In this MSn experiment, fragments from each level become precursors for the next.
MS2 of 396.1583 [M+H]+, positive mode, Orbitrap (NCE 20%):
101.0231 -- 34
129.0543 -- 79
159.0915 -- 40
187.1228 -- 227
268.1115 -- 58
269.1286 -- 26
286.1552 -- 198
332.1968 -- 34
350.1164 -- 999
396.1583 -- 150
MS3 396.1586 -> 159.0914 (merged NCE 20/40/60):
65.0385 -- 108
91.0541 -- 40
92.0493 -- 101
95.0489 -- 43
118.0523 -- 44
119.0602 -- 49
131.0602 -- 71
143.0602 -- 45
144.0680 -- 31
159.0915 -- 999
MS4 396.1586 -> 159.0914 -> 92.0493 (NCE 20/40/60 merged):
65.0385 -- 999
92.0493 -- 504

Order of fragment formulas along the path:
C18H26N3O5S+ -(C8H15NO5S)-> C10H11N2+ -(C4H5N)-> C6H6N+
{"formula": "C18H25N3O5S", "smiles": "CCOC(=O)CCC(=O)N1CCC(N2c3ccccc3N(C)S2(=O)=O)CC1"}
